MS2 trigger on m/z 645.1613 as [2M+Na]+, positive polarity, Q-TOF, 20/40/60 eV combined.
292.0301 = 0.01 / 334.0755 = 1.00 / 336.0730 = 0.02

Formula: C14H18ClN3OS
